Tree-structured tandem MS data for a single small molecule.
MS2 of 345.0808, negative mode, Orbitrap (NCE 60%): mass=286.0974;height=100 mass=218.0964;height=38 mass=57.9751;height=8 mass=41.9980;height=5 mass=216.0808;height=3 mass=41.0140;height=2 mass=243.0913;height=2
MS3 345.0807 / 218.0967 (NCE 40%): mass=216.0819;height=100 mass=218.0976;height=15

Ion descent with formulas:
C19H13N4OS-, minus C3HN3OS gives C16H12N-
Which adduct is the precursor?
[M-H]-
Give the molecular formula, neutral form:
C19H14N4OS
Putative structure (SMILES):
Cc1ccccc1-c1cc(C(=O)Nc2nncs2)c2ccccc2n1
